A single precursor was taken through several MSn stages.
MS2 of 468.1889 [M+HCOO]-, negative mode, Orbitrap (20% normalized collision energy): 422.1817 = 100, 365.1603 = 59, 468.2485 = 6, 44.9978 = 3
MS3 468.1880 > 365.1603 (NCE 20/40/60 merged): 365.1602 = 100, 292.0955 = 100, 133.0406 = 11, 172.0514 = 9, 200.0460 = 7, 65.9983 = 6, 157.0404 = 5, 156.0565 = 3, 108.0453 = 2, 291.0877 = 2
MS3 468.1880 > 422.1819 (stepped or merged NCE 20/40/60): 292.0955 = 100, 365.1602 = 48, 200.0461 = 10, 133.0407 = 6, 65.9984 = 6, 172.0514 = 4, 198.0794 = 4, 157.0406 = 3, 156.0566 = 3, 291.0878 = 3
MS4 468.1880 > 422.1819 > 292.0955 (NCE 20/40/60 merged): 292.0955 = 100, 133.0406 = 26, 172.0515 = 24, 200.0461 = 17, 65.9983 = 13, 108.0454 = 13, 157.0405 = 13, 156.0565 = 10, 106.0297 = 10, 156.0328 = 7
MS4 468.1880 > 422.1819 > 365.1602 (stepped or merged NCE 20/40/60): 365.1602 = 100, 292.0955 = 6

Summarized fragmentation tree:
C23H26N5O6- -(C3H5NO3)-> C20H21N4O3-
C23H26N5O6- -(CH2O2)-> C22H24N5O4- -(C6H12NO2)-> C16H12N4O2-
C23H26N5O6- -(CH2O2)-> C22H24N5O4- -(C2H3NO)-> C20H21N4O3-
Question: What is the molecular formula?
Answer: C22H25N5O4
Question: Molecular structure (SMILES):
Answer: CNC(=O)Nc1cc(Oc2cncc(C)c2)c(-c2ccc(OCC(C)(C)O)nc2)cn1
